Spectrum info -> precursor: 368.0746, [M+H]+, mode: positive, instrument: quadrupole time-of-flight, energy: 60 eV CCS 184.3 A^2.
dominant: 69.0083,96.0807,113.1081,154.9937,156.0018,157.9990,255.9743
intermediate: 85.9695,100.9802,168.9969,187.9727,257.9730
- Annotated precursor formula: C15H16ClFN5OS+
- Major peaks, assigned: 255.9743 C9H4ClFN3OS+; 113.1081 C6H13N2+; 96.0807 C6H10N+; 69.0083 C2HN2O+
- Formula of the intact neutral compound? C15H15ClFN5OS
- Any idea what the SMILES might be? O=C(Nc1nnc(-c2c(F)cccc2Cl)s1)N1CC2CCC1CN2
